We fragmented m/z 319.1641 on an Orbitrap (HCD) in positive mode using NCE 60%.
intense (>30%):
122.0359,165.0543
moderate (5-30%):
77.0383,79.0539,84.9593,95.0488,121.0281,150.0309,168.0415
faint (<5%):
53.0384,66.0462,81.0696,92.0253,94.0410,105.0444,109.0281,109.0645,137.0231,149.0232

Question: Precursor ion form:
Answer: [M+H]+
Question: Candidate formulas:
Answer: C12H23ClN6O2 (-0.9 ppm), C17H22N2O4 (-3.6 ppm), C13H18N8O2 (+4.9 ppm); 17 CHNOPSFCl formulas within 5 ppm
Question: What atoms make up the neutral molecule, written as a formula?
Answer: C17H22N2O4
Question: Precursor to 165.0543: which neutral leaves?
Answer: C8H14N2O
Question: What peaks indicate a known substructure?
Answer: 77.0383 = phenyl
Question: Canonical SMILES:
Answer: C(=O)(c1cccc(OC)c1OC)N1CCC2(CC1)CNC(=O)C2
